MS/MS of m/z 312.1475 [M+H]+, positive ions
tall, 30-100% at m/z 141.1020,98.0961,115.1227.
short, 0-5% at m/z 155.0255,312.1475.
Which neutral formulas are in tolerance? C15H22ClN3O2 (+0.5 ppm), C13H18FN5O3 (+2.8 ppm), C11H20F3N5S (+3.4 ppm), C13H26FNO2S2 (+4.3 ppm); 13 CHNOPSFCl formulas within 5 ppm. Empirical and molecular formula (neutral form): C15H22ClN3O2. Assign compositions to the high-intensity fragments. 155.0255 C8H8ClO+, 141.1020 C7H13N2O+, 115.1227 C6H15N2+, 98.0961 C6H12N+. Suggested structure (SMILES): COc1cc(Cl)ccc1CNC(=O)NCC1CCCN1C. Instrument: Orbitrap ID-X. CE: 30% (normalized).
